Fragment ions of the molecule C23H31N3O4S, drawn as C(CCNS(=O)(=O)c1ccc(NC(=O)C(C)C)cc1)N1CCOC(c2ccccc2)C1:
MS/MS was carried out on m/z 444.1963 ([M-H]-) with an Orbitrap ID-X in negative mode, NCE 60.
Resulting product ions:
**s [>30%]** 92.050 [C6H6N-]	122.024	161.083	162.091 [C10H12NO-]
**m [5-30%]** 134.024	164.070	177.078	181.990 [C7H4NO3S-]
